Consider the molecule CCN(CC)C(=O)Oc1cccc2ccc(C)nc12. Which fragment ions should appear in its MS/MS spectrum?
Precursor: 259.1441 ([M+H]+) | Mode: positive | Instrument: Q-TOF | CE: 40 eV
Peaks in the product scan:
30-100%: [72.045 [C3H6NO+]; 100.076 [C5H10NO+]]
5-30%: [115.055; 142.066 [C10H8N+]; 186.056 [C11H8NO2+]]
0-5%: [160.076 [C10H10NO+]]
